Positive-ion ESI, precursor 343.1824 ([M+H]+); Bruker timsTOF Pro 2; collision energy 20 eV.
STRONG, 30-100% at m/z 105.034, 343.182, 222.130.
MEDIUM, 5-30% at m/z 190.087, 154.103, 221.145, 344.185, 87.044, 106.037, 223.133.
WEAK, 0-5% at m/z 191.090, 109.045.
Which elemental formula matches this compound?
C20H23FN2O2
Which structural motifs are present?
amide; benzene ring; aryl fluoride
Deduced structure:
CCN(Cc1cccc(F)c1)C(=O)CCCNC(=O)c1ccccc1
